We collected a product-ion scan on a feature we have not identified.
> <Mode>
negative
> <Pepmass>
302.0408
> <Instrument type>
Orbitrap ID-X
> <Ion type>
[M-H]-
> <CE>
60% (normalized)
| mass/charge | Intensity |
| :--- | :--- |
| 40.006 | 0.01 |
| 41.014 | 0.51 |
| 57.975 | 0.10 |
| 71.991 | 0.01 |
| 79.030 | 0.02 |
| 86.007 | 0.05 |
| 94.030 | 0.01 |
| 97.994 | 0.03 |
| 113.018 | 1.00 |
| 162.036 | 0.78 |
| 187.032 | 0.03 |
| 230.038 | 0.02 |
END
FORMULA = C14H10FN3O2S
SMILES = Cc1cnc(NC(=O)c2c[nH]c3c(F)cccc3c2=O)s1
